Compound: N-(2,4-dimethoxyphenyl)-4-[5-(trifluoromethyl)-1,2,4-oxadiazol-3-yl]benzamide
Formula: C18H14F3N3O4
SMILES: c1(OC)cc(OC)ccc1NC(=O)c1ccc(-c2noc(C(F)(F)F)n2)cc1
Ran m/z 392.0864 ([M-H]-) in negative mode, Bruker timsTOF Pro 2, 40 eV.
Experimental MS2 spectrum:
high at m/z 136.9970 [C3F3N2O-]	142.0412 [C8H4N3-]	249.0556	280.0732 [C15H10N3O3-].
mid at m/z 116.0375	149.0116	265.0443	265.0494	281.0720	334.0469 [C15H7F3N3O3-]	362.0400 [C16H7F3N3O4-].
low at m/z 223.0507.
CCS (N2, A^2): 193.6
